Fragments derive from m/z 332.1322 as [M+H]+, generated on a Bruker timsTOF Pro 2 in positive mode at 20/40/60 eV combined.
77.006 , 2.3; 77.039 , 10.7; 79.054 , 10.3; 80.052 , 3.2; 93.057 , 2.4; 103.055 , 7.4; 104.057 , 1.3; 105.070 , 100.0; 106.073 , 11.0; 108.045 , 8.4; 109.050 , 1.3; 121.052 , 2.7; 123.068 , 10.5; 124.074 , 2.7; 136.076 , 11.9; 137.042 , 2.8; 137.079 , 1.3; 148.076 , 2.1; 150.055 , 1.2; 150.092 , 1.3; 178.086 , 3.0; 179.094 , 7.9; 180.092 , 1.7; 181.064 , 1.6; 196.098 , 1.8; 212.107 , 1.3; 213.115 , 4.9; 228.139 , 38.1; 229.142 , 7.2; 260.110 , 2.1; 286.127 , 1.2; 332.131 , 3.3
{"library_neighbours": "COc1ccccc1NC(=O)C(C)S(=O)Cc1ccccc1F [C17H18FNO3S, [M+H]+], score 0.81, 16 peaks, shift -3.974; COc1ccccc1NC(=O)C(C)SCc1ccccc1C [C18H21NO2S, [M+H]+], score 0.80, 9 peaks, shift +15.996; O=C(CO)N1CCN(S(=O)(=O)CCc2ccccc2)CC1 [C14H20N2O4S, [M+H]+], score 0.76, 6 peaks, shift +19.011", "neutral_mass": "331.1242", "candidate_formulas": "C18H21NO3S (+2.1 ppm), C14H21NO8 (-5.4 ppm), C10H20ClF2N5O3 (+8.0 ppm); 55 CHNOPSFCl formulas within 10 ppm", "formula": "C18H21NO3S", "precursor_ion": "C18H22NO3S+", "fragments": "136.076 C8H10NO+; 123.068 C7H9NO+; 105.070 C8H9+; 79.054 C6H7+; 77.039 C6H5+", "groups": "amide; methoxy; benzene ring", "smiles": "N(C(=O)C(C)S(=O)Cc1cccc(C)c1)c1ccccc1OC"}
